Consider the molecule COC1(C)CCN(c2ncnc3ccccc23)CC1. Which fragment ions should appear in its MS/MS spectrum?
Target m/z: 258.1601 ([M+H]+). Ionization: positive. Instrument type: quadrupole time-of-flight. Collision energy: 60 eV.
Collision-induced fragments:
{mz=77.0395 int=13 (C6H5+); mz=102.0345 int=8; mz=103.0422 int=8; mz=104.0501 int=23; mz=129.0454 int=21 (C8H5N2+); mz=130.0518 int=17 (C8H6N2+); mz=131.0610 int=69 (C8H7N2+); mz=145.0765 int=4; mz=157.0641 int=51; mz=158.0720 int=100 (C9H8N3+); mz=170.0730 int=2 (C10H8N3+); mz=172.0877 int=2 (C10H10N3+)}
Collision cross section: 159.3
